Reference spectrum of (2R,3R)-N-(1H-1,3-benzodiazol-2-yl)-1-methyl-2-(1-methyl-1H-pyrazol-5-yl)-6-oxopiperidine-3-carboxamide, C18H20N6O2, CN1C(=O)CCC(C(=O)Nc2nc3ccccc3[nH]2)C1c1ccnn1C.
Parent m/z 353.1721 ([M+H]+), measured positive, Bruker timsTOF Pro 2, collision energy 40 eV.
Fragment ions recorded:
- 160.0514	1000 = C8H6N3O+
- 147.0553	213 = C8H7N2O+
- 134.0716	211 = C7H8N3+
- 163.0873	153 = C9H11N2O+
- 189.0672	146 = C10H9N2O2+
- 194.1291	141 = C10H16N3O+
- 121.0764	139 = C7H9N2+
- 188.0820	91 = C10H10N3O+
- 161.0707	82 = C9H9N2O+
- 135.0917	59 = C8H11N2+
- 230.0924	47 = C12H12N3O2+
- 124.0873	47 = C6H10N3+
- 132.0555	37 = C7H6N3+
- 202.0972	24 = C11H12N3O+
- 133.0755	23 = C8H9N2+
- 192.1128	22 = C10H14N3O+
